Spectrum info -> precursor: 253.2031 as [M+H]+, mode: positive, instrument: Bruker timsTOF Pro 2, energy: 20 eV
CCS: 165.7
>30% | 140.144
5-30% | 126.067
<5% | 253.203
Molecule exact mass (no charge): 252.1950. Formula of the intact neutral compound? C13H24N4O. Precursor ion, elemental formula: C13H25N4O+. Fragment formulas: 140.144 C9H18N+; 126.067 C5H8N3O+. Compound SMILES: CN(Cc1nnc(N(C)C)o1)CC1CCCCC1. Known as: 5-{[(cyclohexylmethyl)(methyl)amino]methyl}-N,N-dimethyl-1,3,4-oxadiazol-2-amine.
